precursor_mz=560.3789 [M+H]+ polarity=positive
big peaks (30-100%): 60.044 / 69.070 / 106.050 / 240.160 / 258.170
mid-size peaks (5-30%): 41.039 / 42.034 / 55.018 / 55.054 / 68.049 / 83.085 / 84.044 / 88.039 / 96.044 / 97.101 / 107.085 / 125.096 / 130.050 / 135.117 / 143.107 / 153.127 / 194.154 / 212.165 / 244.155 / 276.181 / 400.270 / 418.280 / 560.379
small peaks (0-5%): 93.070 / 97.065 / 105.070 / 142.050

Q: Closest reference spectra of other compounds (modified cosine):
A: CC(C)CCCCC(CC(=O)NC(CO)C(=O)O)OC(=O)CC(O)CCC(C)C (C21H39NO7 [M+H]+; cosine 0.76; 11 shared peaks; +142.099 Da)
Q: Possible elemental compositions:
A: C29H52F2N3O3P (+0.3 ppm), C29H53NO9 (-0.7 ppm), C32H56Cl2FNO (-1.2 ppm), C33H51ClFN3O (+2.1 ppm), C29H55FN3O2PS (-3.6 ppm); 58 CHNOPSFCl formulas within 5 ppm
Q: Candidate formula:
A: C29H53NO9
Q: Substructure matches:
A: carboxylic acid; ester; amide; alcohol
Q: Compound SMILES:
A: CC(C)CCCCC(CC(=O)NC(CO)C(=O)O)OC(=O)CC(CCC(C)C)OC(=O)CC(O)CCC(C)C
Q: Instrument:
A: Orbitrap ID-X, MSn scans merged into one pseudo-MS2
Q: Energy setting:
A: merged NCE 15/20/40/60
